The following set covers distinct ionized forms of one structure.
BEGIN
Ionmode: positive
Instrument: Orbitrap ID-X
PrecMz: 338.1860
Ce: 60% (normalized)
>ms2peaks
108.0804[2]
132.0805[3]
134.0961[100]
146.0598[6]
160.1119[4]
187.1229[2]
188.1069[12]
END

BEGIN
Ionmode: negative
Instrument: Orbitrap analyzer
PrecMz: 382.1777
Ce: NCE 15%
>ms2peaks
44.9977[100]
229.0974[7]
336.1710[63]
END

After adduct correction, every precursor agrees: 337.1787 from 338.1860 as [M+H]+, 337.1795 from 382.1777 as [M+HCOO]-.
Molecular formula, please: C20H23N3O2. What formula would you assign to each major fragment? from the [M+HCOO]- precursor, 336.1710 C20H22N3O2-, 229.0974 C13H13N2O2-. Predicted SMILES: O=C(Nc1ccccc1C)NC1CCN(c2ccc(C)c(C)c2)C1=O. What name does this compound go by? 3-[1-(3,4-DIMETHYLPHENYL)-2-OXOPYRROLIDIN-3-YL]-1-(2-METHYLPHENYL)UREA.
